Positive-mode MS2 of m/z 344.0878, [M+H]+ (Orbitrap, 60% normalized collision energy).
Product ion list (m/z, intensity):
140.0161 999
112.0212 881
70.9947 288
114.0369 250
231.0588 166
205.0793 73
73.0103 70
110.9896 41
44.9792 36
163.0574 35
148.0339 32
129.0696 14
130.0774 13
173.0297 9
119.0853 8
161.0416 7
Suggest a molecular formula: C17H17N3OS2. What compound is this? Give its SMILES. Cc1ccc(-c2nc(NC(=O)c3sc(C)nc3C)sc2C)cc1.
